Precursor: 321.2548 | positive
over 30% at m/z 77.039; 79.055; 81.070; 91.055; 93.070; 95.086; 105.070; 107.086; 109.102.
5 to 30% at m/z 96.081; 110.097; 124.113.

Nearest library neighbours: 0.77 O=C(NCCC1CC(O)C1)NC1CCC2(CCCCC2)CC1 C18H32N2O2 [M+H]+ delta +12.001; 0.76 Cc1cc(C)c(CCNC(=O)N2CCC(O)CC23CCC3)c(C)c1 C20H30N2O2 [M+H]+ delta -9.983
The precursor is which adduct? [M+H]+
What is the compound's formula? C19H32N2O2
Formula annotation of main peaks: 93.070 C7H9+; 91.055 C7H7+; 81.070 C6H9+; 79.055 C6H7+; 77.039 C6H5+
Which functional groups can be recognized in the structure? urea, piperidine
Which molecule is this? N-[(1-cyclopropylcyclobutyl)methyl]-4-(oxan-4-yl)piperidine-1-carboxamide
Putative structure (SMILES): O=C(NCC1(C2CC2)CCC1)N1CCC(C2CCOCC2)CC1
Instrument: Bruker timsTOF Pro 2
Energy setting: 60 eV
CCS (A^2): 186.2
